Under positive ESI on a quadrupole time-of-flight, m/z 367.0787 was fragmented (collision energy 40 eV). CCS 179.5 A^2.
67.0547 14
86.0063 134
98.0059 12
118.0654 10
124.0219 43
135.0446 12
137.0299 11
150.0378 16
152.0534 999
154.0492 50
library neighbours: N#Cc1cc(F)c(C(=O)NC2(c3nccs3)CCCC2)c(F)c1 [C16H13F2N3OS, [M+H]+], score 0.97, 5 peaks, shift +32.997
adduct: [M+H]+
neutral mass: 366.0708
candidate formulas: C16H18N2O4S2 (+1.7 ppm), C14H20FO6PS (+3.3 ppm), C13H22ClF3O2S2 (+3.4 ppm), C10H13F6N4O2P (+9.3 ppm), C9H10ClF3N10O (+9.4 ppm); 160 CHNOPSFCl formulas within 10 ppm
formula: C16H18N2O4S2
rdbe: 9
smiles: O=S(=O)(NC1(c2nccs2)CCCC1)c1ccc2c(c1)OCCO2
name: N-[1-(1,3-thiazol-2-yl)cyclopentyl]-2,3-dihydro-1,4-benzodioxine-6-sulfonamide
